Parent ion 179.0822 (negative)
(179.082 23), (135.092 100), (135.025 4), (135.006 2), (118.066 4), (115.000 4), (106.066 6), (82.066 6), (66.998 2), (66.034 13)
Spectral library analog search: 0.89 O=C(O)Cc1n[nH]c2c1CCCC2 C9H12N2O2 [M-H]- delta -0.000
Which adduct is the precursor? [M-H]-
Possible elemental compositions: C9H12N2O2 (-2.2 ppm), C4H13ClN6 (+2.5 ppm)
Molecular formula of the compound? C9H12N2O2
What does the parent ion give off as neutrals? CO2 (carbon dioxide) to 135.092
Can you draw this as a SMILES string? Cn1nc2c(c1C(=O)O)CCCC2
Instrument: Orbitrap ID-X
Collision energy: merged NCE 20/30/60
